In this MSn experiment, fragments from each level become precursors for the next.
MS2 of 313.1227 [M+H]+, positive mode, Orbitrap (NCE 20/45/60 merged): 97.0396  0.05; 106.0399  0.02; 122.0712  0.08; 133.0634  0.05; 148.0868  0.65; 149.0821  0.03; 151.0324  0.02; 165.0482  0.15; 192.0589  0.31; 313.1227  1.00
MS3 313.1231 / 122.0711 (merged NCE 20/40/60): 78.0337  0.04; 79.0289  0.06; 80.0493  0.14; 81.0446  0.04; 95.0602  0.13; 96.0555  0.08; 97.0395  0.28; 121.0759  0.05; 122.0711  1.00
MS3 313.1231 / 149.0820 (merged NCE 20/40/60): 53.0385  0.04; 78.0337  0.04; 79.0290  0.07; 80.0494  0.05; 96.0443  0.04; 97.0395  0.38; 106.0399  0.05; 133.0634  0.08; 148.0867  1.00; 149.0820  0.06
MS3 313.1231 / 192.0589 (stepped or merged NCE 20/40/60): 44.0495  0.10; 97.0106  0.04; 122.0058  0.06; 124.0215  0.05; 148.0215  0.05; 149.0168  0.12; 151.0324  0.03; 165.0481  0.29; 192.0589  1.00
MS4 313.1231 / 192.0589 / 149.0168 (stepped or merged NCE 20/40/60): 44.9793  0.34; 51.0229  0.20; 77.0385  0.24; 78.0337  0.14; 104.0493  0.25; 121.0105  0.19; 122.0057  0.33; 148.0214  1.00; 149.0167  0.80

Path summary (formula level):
C15H17N6S+, minus C9H9N3S gives C6H8N3+
C15H17N6S+, minus C8H8N2S gives C7H9N4+
C15H17N6S+, minus C6H7N3 gives C9H10N3S+, minus C2H5N gives C7H5N2S+
{"formula": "C15H16N6S", "smiles": "Cc1csc2c(N3CCN(c4ncccn4)CC3)ncnc12", "name": "2-(4-{7-methylthieno[3,2-d]pyrimidin-4-yl}piperazin-1-yl)pyrimidine"}
